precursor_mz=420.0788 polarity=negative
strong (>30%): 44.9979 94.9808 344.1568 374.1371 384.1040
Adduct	[M+Cl]-
Formula	C19H19N3O4S
Fragments	384.1040 C19H18N3O4S-
Neutral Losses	ClH (hydrogen chloride) to 384.1040
Smiles	CN(C)S(=O)(=O)c1ccc(C(=O)NCc2ccnc(-c3ccco3)c2)cc1
Instrument	Orbitrap ID-X
Collision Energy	NCE 20
